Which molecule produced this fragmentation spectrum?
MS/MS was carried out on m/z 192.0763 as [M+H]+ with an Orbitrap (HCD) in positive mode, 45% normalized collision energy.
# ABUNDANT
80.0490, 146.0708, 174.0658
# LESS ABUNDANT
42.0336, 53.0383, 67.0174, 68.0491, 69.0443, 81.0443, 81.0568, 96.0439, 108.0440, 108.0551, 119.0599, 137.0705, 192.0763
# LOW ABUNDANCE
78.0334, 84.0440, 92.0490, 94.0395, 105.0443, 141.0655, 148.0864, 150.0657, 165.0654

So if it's [M+H]+, the molecule itself is 192.0763 - 1.0073 = 191.0690 Da.
One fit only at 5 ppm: C9H9N3O2 (error -2.4 ppm, ring plus double bond equivalents 7).
Assigned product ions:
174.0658 C9H8N3O+, loss of water (H2O)
150.0657 C7H8N3O+, loss of C2H2O
148.0864 C8H10N3+, loss of carbon dioxide (CO2)
146.0708 C8H8N3+, loss of formic acid (or H2O + CO) (CH2O2)
Substructures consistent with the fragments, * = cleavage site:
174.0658 *C(=O)c1c(C)nc2ccnn2c1C
148.0864 *c1c(C)nc2ccnn2c1C
146.0708 *c1c(C)nc2ccnn2c1C
Output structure Cc1nc2ccnn2c(C)c1C(=O)O, formula C9H9N3O2.
